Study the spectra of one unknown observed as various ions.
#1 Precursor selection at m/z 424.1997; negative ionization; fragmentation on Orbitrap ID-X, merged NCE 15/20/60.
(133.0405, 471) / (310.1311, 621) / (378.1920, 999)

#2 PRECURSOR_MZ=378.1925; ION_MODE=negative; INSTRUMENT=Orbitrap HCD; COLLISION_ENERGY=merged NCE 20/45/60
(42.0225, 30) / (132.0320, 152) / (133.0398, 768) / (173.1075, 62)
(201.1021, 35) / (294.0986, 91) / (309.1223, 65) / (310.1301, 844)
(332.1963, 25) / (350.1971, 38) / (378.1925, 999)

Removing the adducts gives 379.2015 from 424.1997 as [M+HCOO]-, 379.1998 from 378.1925 as [M-H]-.
Molecular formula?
C21H25N5O2
Determine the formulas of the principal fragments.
from the [M-H]- precursor, 310.1301 C16H16N5O2-; 309.1223 C16H15N5O2-; 294.0986 C15H12N5O2-; 173.1075 C11H13N2-; 133.0398 C7H5N2O-
SMILES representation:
CN(C)c1cc(CNC(=O)c2ccc3c(c2)[nH]c(=O)n3C2CCCC2)ccn1
